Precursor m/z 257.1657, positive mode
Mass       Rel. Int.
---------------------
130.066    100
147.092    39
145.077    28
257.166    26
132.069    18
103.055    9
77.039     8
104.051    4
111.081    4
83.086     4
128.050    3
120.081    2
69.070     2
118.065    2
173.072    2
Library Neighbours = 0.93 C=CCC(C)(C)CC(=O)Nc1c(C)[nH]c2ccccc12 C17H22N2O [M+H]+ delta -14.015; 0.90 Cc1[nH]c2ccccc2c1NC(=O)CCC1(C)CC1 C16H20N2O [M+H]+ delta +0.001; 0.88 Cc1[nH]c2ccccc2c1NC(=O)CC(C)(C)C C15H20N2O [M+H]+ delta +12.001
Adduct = [M+H]+
Neutral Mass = 256.1576
Formula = C16H20N2O
Fragments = 147.092 C9H11N2+; 145.077 C9H9N2+; 132.069 C8H8N2+; 130.066 C9H8N+; 77.039 C6H5+
Diagnostic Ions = 77.039 = phenyl
Smiles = c12ccccc1[nH]c(C)c2NC(=O)CC(C)(C)C=C
Instrument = Bruker timsTOF Pro 2
Collision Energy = stepped 20/40/60 eV
Ccs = 162.2
